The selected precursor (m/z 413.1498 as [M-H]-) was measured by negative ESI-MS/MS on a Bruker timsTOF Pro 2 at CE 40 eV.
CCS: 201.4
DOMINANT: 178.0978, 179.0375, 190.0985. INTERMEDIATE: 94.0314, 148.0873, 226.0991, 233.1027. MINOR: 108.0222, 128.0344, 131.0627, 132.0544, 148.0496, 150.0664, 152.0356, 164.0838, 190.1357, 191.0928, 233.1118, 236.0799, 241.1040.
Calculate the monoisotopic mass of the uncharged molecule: 414.1571. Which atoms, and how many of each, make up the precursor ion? C20H22ClN6O2-. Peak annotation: 233.1027 C11H13N4O2-; 190.0985 C10H12N3O-; 179.0375 C9H8ClN2-; 178.0978 C9H12N3O-; 148.0873 C8H10N3-. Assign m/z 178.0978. C9H12N3O-. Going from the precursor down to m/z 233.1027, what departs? C9H9ClN2. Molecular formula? C20H23ClN6O2. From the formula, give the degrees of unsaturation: 12. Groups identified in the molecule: amide, pyridine, piperidine, imidazole, pyrazole, aryl chloride. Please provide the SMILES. CCc1nc2ccc(Cl)cn2c1C(=O)N1CCCC(c2n[nH]cc2NC(C)=O)C1.
